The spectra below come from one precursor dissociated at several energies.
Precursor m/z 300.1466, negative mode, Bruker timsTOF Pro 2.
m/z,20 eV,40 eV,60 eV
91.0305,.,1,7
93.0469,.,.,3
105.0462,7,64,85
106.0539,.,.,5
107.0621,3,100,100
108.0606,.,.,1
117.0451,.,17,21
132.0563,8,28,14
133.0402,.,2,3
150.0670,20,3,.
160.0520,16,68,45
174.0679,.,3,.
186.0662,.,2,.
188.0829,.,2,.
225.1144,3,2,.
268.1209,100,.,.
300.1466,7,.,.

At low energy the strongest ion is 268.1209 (C14H14N5O-), but at high energy 107.0621 (C6H7N2-) outgrows it.
ADDUCT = [M-H]-
FRAGMENTS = 268.1209 C14H14N5O-, 160.0520 C8H6N3O-, 150.0670 C7H8N3O-, 132.0563 C7H6N3-, 117.0451 C7H5N2-, 107.0621 C6H7N2-, 105.0462 C6H5N2-
FORMULA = C15H19N5O2
SMILES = COC1CC(c2ncc[nH]2)N(C(=O)c2cnc(C)nc2C)C1
